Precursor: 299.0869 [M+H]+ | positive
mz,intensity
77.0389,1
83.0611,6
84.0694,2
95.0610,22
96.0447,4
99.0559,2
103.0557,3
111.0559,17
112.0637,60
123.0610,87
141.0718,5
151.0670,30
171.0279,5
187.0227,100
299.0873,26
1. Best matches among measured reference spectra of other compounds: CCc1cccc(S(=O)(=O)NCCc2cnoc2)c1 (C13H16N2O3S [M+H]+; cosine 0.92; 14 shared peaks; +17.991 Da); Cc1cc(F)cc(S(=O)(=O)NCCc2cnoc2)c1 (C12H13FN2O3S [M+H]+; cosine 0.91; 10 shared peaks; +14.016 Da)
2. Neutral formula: C13H15FN2O3S
3. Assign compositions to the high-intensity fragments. 187.0227 C8H8FO2S+, 123.0610 C8H8F+, 112.0637 C5H8N2O+
4. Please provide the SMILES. Cc1cc(S(=O)(=O)NCCc2cnoc2)cc(C)c1F
5. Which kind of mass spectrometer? Bruker timsTOF Pro 2
6. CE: 20 eV
